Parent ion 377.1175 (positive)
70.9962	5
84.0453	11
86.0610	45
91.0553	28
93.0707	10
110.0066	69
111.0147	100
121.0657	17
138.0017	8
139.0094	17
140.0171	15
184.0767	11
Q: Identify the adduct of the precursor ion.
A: [M+H]+
Q: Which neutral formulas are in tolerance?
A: C15H22Cl2F4N2 (+1.6 ppm), C18H20N2O5S (+2.5 ppm), C14H20N2O10 (-4.2 ppm); 130 CHNOPSFCl formulas within 10 ppm
Q: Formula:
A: C18H20N2O5S
Q: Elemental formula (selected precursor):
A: C18H21N2O5S+
Q: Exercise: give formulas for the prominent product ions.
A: 140.0171 C6H6NOS+; 139.0094 C6H5NOS+; 121.0657 C8H9O+; 111.0147 C5H5NS+; 110.0066 C5H4NS+; 91.0553 C7H7+; 86.0610 C4H8NO+; 84.0453 C4H6NO+
Q: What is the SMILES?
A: C1(C(=O)O)COCCN1C(=O)Cc1csc(COc2ccc(C)cc2)n1
Q: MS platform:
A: Bruker timsTOF Pro 2
Q: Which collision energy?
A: 60 eV
Q: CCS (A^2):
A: 191.0
